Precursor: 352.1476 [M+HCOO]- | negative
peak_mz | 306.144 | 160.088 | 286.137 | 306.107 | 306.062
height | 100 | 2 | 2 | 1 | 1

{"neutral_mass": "307.1496", "formula": "C16H19F2N3O", "fragments": "306.144 C16H18F2N3O-", "rdbe": "8", "smiles": "O=C(NCCc1nc2ccccc2[nH]1)C1CCCC(F)(F)C1", "instrument": "Orbitrap ID-X", "collision_energy": "NCE 20%"}
